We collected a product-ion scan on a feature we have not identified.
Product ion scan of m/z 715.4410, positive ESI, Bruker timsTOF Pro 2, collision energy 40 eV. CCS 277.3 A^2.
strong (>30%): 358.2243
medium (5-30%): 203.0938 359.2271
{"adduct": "[2M+H]+", "formula": "C19H27N5O2", "smiles": "CCOC1CC2(CCN(C(=O)c3cn(CC)nc3-c3cnn(C)c3)C2)C1"}
